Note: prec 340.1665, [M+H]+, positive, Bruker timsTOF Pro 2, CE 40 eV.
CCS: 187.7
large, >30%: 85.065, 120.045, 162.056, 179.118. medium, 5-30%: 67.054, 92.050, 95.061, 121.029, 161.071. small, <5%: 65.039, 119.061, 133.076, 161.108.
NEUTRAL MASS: 339.1583
PRECURSOR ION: C19H22N3O3+
FRAGMENTS: 179.118 C10H15N2O+; 162.056 C9H8NO2+; 120.045 C7H6NO+; 85.065 C5H9O+; 67.054 C5H7+
FORMULA: C19H21N3O3
RDBE: 11
GROUPS: amide, benzene ring, pyridine
SMILES: CC(=O)Nc1ccc(C(=O)N(CC2CCCO2)c2ccncc2)cc1
